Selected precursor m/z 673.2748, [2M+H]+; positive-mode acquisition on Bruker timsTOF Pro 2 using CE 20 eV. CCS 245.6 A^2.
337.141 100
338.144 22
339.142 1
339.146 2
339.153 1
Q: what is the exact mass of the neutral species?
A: 336.1335
Q: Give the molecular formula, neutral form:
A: C17H16N6O2
Q: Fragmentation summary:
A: 337.141 C17H17N6O2+
